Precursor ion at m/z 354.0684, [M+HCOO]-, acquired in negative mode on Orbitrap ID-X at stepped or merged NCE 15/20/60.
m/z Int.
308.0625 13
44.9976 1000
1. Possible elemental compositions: C14H16ClN3OS (-0.2 ppm), C8H15ClF3N3O4 (-0.4 ppm), C12H9F6N3 (+0.4 ppm), C7H7F4N9O (-2.5 ppm); 29 CHNOPSFCl formulas within 5 ppm
2. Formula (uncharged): C14H16ClN3OS
3. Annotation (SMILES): Cc1cc(Cl)cc2sc(N3CCC(C(N)=O)CC3)nc12
4. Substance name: 1-(6-Chloro-4-methyl-1,3-benzothiazol-2-yl)piperidine-4-carboxamide
